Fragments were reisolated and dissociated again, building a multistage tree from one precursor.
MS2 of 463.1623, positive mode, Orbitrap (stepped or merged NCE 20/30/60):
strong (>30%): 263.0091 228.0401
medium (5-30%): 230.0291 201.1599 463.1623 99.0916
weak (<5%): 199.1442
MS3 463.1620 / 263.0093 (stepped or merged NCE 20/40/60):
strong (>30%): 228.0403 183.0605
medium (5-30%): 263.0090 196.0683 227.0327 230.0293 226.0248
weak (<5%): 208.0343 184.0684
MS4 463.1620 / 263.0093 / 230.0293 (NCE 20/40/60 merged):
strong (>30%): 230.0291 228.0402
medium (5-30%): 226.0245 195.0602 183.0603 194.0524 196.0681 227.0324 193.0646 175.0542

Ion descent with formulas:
C24H29ClFN2O2S+, minus C10H20N2O2 gives C14H9ClFS+, minus HS gives C14H8ClF+
1. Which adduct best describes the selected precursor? [M+H]+
2. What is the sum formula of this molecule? C24H28ClFN2O2S
3. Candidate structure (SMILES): Fc1ccc2c(c1)Sc1ccc(Cl)cc1CC2N1CCN(CCC2OCCCO2)CC1
